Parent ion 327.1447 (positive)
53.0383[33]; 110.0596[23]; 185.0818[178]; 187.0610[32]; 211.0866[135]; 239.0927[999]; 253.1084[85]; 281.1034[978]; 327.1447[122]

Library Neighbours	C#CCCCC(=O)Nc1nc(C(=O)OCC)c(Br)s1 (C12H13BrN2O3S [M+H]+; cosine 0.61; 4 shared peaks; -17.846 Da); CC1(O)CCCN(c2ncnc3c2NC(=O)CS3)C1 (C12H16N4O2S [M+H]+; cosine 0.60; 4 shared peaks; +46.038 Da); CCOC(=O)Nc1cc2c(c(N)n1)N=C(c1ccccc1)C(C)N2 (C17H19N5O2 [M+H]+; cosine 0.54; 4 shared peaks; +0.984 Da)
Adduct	[M+H]+
Neutral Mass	326.1379
Formula	C17H18N4O3
Precursor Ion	C17H19N4O3+
Rdbe	11
Groups	ester; benzene ring; pyrimidine
Smiles	CCOC(=O)CCc1c(C)nc2nc(-c3ccccc3)[nH]n2c1=O
Instrument	Orbitrap ID-X
Collision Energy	NCE 20/30/60 merged
